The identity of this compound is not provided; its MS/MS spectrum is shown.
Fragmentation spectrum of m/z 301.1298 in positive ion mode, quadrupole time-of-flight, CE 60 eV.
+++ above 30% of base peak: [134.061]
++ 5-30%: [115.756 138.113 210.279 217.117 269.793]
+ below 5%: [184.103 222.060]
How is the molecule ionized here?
[M+H]+
Assigned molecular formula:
C15H16N4O3
Propose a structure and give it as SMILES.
C1CCC1(NC(=O)c1ccc(-n2cncn2)c(C)c1)C(=O)O
